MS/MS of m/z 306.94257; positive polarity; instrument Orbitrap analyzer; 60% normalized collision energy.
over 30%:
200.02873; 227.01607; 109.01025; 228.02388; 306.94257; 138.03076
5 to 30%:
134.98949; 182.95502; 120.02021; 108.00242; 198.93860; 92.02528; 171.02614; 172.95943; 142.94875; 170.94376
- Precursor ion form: [M+H]+
- Uncharged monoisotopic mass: 305.9350
- Identify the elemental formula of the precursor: C13H8BrO2S+
- Annotate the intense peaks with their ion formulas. 228.02388 C13H8O2S+; 227.01607 C13H7O2S+; 200.02873 C12H8OS+
- What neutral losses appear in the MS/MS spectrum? Br (a bromine radical) to 228.02388, BrH (hydrogen bromide) to 227.01607
- Candidate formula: C13H7BrO2S
- Deduced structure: c1c(Br)ccc2oc(-c3cccs3)cc(=O)c12
